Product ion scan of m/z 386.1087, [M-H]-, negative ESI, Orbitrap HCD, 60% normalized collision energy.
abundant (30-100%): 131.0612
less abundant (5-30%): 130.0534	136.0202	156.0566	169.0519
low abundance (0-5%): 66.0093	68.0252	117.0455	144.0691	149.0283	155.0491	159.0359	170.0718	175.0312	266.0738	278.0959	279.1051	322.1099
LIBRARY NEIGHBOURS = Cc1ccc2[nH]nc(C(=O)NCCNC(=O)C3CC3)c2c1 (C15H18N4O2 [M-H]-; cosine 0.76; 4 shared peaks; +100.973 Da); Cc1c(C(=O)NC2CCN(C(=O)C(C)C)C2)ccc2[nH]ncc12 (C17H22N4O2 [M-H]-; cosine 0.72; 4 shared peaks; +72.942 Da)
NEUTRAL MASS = 387.1165
FORMULA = C18H18FN5O2S
SMILES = COc1cc(F)ccc1-c1ncnc(Nc2cccc(CS(C)(=N)=O)c2)n1
NAME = Atuveciclib
